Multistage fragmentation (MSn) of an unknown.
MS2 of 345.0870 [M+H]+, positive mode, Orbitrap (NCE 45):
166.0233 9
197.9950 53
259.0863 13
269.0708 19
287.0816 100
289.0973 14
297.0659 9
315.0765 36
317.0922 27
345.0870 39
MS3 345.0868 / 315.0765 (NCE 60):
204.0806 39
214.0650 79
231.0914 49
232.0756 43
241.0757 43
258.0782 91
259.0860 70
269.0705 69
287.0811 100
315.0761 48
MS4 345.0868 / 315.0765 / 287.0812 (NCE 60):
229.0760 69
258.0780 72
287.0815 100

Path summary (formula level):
C20H13N2O4+, minus CH2O gives C19H11N2O3+, minus CO gives C18H11N2O2+
1. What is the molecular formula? C20H12N2O4
2. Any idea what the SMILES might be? N#Cc1c(-c2ccc3c(c2)OCO3)c2c([nH]c1=O)-c1ccccc1OC2
